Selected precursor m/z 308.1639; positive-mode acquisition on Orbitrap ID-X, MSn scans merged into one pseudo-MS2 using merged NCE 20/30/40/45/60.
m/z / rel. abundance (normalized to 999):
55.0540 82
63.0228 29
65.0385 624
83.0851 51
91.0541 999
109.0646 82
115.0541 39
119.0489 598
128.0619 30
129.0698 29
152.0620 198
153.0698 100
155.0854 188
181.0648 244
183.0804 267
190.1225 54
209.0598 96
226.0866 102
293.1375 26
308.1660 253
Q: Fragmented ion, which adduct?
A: [M+H]+
Q: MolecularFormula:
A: C20H21NO2
Q: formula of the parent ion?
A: C20H22NO2+
Q: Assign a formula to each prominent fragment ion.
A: 183.0804 C13H11O+, 181.0648 C13H9O+, 65.0385 C5H5+
Q: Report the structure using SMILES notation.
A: O=C(Cc1coc2ccc3ccccc3c12)NC1CCCCC1
